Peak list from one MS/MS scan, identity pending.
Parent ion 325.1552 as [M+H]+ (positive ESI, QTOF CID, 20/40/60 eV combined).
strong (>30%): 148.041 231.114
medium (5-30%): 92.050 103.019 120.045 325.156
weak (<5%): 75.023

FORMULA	C19H20N2O3
GROUPS	amide; benzene ring; piperidine
SMILES	NC(=O)c1cccc(C(=O)N2CCC(Oc3ccccc3)CC2)c1
